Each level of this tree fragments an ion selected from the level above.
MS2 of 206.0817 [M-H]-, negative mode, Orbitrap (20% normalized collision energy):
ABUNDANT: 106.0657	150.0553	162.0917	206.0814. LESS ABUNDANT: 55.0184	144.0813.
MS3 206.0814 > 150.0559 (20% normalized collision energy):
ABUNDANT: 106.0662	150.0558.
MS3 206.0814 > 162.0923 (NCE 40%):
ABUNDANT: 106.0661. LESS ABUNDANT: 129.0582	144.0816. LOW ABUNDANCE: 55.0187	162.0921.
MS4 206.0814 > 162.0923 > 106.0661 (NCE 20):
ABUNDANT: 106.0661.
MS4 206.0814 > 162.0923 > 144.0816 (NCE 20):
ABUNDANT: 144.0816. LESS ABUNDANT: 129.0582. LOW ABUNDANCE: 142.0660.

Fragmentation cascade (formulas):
C11H12NO3- -(C3H4O)-> C8H8NO2-
C11H12NO3- -(CO2)-> C10H12NO- -(C3H4O)-> C7H8N-
C11H12NO3- -(CO2)-> C10H12NO- -(H2O)-> C10H10N-
FORMULA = C11H13NO3
SMILES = CCC(=O)Nc1c(C)cccc1C(=O)O
